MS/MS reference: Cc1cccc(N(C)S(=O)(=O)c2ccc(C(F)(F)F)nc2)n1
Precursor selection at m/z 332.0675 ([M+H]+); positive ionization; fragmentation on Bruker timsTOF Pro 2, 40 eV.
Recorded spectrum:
127.0130 6
122.0843 82 C7H10N2+
121.0766 42 C7H9N2+
94.0653 98 C6H8N+
93.0576 100 C6H7N+
92.0498 2 C6H6N+
CCS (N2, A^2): 167.6
